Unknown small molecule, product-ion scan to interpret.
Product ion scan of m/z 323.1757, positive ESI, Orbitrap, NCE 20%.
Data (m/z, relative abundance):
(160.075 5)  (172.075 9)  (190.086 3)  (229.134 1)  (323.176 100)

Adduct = [M+H]+
Formula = C20H22N2O2
Groups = secondary amine; benzene ring; pyridine
Smiles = Cc1ccc2[nH]c(CNCCCOc3ccccc3)cc(=O)c2c1
